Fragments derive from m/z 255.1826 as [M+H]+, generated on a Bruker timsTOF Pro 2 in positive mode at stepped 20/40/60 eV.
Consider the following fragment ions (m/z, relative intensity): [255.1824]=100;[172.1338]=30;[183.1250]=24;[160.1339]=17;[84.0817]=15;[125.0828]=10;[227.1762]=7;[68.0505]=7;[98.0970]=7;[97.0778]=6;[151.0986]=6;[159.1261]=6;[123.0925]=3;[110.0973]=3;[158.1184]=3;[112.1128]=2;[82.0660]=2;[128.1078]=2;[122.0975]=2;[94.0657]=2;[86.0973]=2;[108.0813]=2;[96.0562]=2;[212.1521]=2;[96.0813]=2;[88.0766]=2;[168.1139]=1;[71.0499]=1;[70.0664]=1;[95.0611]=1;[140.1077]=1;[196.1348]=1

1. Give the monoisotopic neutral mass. 254.1743
2. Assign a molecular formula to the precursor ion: C12H23N4O2+
3. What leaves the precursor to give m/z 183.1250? C4H8O
4. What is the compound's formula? C12H22N4O2
5. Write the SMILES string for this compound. COCC1CN(Cc2cn(C)nn2)CC(C)(C)O1
